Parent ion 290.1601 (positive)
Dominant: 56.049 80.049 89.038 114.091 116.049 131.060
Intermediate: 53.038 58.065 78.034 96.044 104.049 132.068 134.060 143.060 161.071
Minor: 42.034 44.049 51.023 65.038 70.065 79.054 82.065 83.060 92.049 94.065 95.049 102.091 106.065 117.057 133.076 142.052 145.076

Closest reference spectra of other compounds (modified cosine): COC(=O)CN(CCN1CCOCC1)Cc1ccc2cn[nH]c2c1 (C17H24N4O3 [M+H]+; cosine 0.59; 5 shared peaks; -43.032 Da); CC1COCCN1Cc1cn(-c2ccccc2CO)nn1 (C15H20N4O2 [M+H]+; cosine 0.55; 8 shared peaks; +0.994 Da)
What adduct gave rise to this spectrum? [M+H]+
Chemical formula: C14H19N5O2
Identify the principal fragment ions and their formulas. 114.091 C6H12NO+, 96.044 C5H6NO+, 80.049 C5H6N+, 78.034 C5H4N+, 58.065 C3H8N+, 56.049 C3H6N+, 53.038 C4H5+, 44.049 C2H6N+
From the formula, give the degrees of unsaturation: 8
Detected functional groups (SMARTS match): alcohol; tertiary amine; pyridine; morpholine
Report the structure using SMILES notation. CC1COCCN1Cc1cn(-c2ccnc(CO)c2)nn1
Instrument: Orbitrap ID-X
Collision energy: NCE 60
